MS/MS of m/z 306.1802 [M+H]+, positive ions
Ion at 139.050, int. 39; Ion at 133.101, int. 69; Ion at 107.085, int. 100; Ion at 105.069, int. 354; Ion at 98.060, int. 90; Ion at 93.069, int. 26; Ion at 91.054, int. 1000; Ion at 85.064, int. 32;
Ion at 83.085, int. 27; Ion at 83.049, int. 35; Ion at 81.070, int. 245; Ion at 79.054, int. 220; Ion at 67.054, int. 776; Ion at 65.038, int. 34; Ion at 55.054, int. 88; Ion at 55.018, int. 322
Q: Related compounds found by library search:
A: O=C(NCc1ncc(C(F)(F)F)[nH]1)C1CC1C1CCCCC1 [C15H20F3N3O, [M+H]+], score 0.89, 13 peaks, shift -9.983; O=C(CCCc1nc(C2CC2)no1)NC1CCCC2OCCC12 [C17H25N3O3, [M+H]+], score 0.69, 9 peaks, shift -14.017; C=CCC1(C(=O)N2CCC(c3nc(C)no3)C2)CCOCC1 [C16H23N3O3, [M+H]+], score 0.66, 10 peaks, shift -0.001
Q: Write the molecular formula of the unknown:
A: C16H23N3O3
Q: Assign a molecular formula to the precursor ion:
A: C16H24N3O3+
Q: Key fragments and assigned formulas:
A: 105.069 C8H9+, 91.054 C7H7+, 67.054 C5H7+
Q: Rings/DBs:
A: 7
Q: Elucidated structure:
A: O=C(NCCn1ccc(=O)[nH]c1=O)C1CC1C1CCCCC1
Q: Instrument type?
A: Orbitrap ID-X
Q: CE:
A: NCE 60%
